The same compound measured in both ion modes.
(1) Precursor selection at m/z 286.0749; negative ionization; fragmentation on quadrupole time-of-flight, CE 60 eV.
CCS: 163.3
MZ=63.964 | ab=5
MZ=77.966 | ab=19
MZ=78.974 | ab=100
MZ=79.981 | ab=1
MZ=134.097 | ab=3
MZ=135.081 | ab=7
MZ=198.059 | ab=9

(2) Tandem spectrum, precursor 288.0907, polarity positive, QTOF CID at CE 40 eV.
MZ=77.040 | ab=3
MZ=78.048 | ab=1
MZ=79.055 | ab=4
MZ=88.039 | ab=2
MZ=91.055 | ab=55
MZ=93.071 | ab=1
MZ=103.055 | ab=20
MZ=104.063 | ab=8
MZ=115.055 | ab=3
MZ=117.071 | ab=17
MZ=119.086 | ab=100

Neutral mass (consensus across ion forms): 287.0822 from 286.0749 as [M-H]-, 287.0834 from 288.0907 as [M+H]+
Suggest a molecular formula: C12H17NO5S. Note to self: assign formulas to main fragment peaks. from the [M-H]- precursor, 198.059 C9H12NO2S-; 78.974 HNO2S-; 77.966 NO2S-; 63.964 O2S-. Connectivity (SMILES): c1c(C)cc(C)c(S(=O)(=O)NCC(O)C(=O)O)c1C.
